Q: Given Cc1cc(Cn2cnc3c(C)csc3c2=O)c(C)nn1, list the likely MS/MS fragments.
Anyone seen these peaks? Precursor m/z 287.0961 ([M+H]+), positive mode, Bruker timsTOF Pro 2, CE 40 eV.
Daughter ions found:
intense: 121.0766	122.0844
moderate: 80.0502	167.0278	94.0659	287.0967
faint: 149.0172	107.0614	151.0333	269.0859	150.0020
